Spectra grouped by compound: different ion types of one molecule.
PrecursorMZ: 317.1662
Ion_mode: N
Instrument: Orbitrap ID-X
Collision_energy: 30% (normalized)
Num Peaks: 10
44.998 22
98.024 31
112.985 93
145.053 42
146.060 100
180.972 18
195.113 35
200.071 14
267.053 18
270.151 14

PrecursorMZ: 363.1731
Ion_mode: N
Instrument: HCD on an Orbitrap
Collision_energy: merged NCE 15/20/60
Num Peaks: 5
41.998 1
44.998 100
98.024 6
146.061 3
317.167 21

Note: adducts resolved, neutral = 318.1735 from 317.1662 as [M-H]-, 318.1749 from 363.1731 as [M+HCOO]-.
What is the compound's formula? C18H23FN2O2
Which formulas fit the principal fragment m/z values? from the [M-H]- precursor, 200.071 C12H10NO2-; 195.113 C10H15N2O2-; 146.060 C9H8NO-; 145.053 C9H7NO-; 98.024 C4H4NO2-
Which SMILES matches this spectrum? O=C1CC(C(=O)NCc2c(C)cccc2F)CN1C1CCCC1
